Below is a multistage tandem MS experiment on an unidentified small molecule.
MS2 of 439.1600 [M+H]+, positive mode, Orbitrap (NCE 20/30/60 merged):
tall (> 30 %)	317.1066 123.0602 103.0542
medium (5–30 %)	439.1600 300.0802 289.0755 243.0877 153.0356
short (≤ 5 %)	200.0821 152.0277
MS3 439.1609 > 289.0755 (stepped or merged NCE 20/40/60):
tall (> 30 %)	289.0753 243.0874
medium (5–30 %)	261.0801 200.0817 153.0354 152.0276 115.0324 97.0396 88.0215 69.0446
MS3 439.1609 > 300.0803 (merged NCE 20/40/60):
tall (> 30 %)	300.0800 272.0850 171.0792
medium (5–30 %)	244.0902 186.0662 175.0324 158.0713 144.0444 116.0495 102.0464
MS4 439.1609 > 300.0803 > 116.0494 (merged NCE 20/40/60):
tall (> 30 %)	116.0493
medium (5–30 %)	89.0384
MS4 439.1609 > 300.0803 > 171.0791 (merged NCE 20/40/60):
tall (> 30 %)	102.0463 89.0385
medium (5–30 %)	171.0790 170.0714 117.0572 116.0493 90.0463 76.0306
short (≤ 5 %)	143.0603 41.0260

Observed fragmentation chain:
C23H24FN4O2S+ -(C10H11F)-> C13H13N4O2S+
C23H24FN4O2S+ -(C8H10FN)-> C15H14N3O2S+ -(C7H8N2O2S)-> C8H6N+
C23H24FN4O2S+ -(C8H10FN)-> C15H14N3O2S+ -(C5H5O2S)-> C10H9N3+
Molecular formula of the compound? C23H23FN4O2S
Compound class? Benzene and substituted derivatives / Benzoic acids and derivatives
Structure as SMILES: CC(NC(=O)c1ccc(Oc2nccnc2N2CCSCC2)cc1)c1ccc(F)cc1
